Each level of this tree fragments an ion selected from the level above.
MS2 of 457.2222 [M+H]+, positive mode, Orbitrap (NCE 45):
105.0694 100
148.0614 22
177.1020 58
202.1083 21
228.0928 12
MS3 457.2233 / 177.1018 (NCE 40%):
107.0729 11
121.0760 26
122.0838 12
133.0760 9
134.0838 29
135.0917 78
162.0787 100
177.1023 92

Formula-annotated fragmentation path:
C27H29N4O3+, minus C17H16N2O2 gives C10H13N2O+
Predicted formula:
C27H28N4O3
Identify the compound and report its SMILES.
Cc1ccc(CNC(=O)c2cccc(CNC(=O)Nc3ccc4c(c3)CCC(=O)N4C)c2)cc1
